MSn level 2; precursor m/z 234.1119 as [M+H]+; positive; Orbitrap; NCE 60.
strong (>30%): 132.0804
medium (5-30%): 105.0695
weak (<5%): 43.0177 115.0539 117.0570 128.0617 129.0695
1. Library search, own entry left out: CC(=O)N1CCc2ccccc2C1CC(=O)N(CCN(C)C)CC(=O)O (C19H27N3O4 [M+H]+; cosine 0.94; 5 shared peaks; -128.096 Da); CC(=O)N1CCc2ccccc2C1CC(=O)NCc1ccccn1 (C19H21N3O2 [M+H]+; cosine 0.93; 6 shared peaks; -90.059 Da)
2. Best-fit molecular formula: C13H15NO3
3. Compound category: Tetrahydroisoquinolines
4. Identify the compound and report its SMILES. CC(=O)N1CCc2ccccc2C1CC(=O)O
